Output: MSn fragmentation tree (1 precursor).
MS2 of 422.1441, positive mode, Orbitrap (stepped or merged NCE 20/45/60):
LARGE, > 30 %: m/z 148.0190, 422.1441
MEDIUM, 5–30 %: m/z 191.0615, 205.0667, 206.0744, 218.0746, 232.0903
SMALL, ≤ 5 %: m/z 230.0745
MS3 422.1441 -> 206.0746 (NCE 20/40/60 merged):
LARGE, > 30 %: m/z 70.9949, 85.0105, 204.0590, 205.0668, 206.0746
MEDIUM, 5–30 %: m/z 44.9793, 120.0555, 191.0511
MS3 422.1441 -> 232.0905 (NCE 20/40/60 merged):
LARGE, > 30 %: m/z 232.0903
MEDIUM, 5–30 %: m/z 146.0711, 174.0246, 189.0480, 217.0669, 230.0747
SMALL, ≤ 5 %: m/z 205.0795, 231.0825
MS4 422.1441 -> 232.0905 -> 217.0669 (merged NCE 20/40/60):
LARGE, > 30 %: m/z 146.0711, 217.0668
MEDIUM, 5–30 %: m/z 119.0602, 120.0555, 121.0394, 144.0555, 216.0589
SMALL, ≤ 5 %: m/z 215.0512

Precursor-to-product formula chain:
C22H21FN5OS+ -(C12H9FN2O)-> C10H12N3S+
C22H21FN5OS+ -(C10H7FN2O)-> C12H14N3S+ -(CH3)-> C11H11N3S+
adduct: [M+H]+
formula: C22H20FN5OS
smiles: CCc1csc(-c2ccc(N3CCN(C(=O)c4ccc(C#N)cc4F)CC3)nc2)n1
name: 4-({4-[5-(4-ETHYL-1,3-THIAZOL-2-YL)-2-PYRIDYL]PIPERAZINO}CARBONYL)-3-FLUOROBENZONITRILE
